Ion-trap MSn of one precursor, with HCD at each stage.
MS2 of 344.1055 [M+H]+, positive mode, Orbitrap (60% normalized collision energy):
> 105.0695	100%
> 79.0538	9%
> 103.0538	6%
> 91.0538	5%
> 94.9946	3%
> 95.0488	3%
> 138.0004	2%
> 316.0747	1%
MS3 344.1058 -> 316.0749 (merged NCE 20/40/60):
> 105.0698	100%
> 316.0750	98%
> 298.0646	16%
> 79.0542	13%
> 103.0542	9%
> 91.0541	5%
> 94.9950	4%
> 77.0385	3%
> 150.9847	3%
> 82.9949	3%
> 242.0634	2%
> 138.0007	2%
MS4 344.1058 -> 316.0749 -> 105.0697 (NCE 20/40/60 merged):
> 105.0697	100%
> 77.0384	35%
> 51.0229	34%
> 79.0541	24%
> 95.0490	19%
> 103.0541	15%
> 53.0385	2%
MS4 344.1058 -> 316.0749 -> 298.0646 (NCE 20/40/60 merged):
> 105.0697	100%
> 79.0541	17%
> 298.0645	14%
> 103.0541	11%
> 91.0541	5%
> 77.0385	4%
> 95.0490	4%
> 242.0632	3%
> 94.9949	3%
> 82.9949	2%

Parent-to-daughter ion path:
C17H18N3O3S+ -(C2H4)-> C15H14N3O3S+ -(C7H5N3O3S)-> C8H9+
C17H18N3O3S+ -(C2H4)-> C15H14N3O3S+ -(H2O)-> C15H12N3O2S+
Suggest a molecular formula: C17H17N3O3S. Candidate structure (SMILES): CCOC(=O)c1sc(C)c2c(=O)n(CCc3ccccc3)nnc12.
